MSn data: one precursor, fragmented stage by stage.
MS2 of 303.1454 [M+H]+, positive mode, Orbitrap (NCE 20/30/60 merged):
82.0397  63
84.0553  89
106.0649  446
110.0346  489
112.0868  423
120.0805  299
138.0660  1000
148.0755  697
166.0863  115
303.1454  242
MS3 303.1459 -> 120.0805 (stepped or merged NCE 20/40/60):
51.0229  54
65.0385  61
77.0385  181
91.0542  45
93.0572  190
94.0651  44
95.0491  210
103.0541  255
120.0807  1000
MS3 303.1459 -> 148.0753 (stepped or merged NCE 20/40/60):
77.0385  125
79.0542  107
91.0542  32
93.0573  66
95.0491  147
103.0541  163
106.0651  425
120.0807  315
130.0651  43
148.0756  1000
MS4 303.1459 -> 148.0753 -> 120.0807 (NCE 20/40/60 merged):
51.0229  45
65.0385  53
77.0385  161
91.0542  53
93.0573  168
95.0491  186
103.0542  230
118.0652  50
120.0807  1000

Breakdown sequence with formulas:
C15H19N4O3+ -(C7H9N3O3)-> C8H10N+
C15H19N4O3+ -(C6H9N3O2)-> C9H10NO+ -(CO)-> C8H10N+
{"formula": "C15H18N4O3", "smiles": "CCn1ccc(NC(=O)Nc2cccc(CCC(=O)O)c2)n1"}
